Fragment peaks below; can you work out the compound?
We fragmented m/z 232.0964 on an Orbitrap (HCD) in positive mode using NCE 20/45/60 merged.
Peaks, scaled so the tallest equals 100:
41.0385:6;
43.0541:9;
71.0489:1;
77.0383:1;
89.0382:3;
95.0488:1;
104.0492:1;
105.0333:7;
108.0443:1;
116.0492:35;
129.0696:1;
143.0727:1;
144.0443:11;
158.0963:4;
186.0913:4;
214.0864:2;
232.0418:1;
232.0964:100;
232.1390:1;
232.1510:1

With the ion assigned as [M+H]+, the free molecule has mass 232.0964 - 1.0073 = 231.0891.
5 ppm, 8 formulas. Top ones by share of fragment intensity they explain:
C13H13NO3 -1.8 ppm, 100%
C7H14N5O2P +2.6 ppm, 53%
C5H15ClFN5O2 -3.1 ppm, 33%
C6H13N7OS -4.8 ppm, 24%
C6H10FN7O2 +4.9 ppm, 94%
Anyone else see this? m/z 186.0913 fits C12H12NO+ from C13H13NO3 but nothing from C6H10FN7O2.
The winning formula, C13H13NO3, shows a -1.8 ppm deviation and RDBE 8.
Observed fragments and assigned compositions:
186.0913 C12H12NO+, loss of formic acid (or H2O + CO) (CH2O2)
158.0963 C11H12N+, loss of C2H2O3
144.0443 C9H6NO+, loss of C4H8O2
116.0492 C8H6N+, loss of C5H8O3
43.0541 C3H7+, loss of C10H7NO3
41.0385 C3H5+, loss of C10H9NO3
Substructure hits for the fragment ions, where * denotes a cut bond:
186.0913 *c1nc(-c2ccccc2)oc1C(C)C
144.0443 *c1nc(-c2ccccc2)oc1*
Thus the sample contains 2-phenyl-5-(propan-2-yl)-1,3-oxazole-4-carboxylic acid (C13H13NO3), drawn as CC(C)c1oc(-c2ccccc2)nc1C(=O)O.
